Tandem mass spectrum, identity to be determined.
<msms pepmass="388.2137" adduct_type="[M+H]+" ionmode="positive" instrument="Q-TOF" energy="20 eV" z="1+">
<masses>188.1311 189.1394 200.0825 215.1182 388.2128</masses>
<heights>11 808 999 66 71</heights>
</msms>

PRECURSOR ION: C23H26N5O+
FORMULA: C23H25N5O
RDBE: 14
NAME: N-(5-methyl-1-phenyl-1H-pyrazol-4-yl)-1H,2H,3H,4H,5H,11H,11aH-[1,4]diazepino[1,2-a]indole-2-carboxamide
SMILES: Cc1c(NC(=O)N2CCCN3c4ccccc4CC3C2)cnn1-c1ccccc1
